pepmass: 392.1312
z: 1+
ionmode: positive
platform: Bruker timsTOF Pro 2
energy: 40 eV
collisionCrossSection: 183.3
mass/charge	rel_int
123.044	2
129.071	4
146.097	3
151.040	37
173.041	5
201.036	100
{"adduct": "[M+H]+", "formula": "C20H19F2NO5", "name": "(5S)-1-[4-(difluoromethoxy)-3-methoxybenzoyl]-5-phenylpyrrolidine-2-carboxylic acid", "smiles": "COc1cc(C(=O)N2C(C(=O)O)CCC2c2ccccc2)ccc1OC(F)F"}
